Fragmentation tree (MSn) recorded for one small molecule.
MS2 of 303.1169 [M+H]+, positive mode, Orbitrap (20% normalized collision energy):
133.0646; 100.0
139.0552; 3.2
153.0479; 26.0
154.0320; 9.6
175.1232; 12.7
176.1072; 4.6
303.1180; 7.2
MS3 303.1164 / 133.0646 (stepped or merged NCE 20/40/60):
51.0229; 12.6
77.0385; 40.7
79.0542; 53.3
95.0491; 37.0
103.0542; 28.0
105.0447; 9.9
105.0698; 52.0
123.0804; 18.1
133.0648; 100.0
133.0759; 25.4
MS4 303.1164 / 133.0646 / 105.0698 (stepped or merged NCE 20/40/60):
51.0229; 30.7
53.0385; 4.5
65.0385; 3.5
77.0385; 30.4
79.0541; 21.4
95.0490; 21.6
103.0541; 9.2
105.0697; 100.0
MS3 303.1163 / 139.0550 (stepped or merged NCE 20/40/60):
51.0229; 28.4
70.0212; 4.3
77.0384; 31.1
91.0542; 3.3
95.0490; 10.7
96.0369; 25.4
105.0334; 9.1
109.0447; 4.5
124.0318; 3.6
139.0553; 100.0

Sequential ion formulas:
C16H19N2O2S+, minus C7H10N2OS gives C9H9O+, minus CO gives C8H9+
{"formula": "C16H18N2O2S", "smiles": "Cc1ccc(C(=O)NCCNC(=O)c2cccs2)cc1C", "name": "N-(2-{[(3,4-dimethylphenyl)carbonyl]amino}ethyl)thiophene-2-carboxamide"}
